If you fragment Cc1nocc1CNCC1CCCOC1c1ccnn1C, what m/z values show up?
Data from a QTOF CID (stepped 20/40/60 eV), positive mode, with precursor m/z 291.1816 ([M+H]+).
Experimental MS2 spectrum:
intense, 30-100% | 167.1193 [C9H15N2O+]
moderate, 5-30% | 95.0621 [C5H7N2+] 96.0461 [C5H6NO+] 121.0771 [C7H9N2+] 125.0719 [C6H9N2O+] 262.1560 [C14H20N3O2+] 291.1826 [C15H23N4O2+]
faint, 0-5% | 94.0646 [C6H8N+] 122.0855 [C7H10N2+]
Collision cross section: 168.2
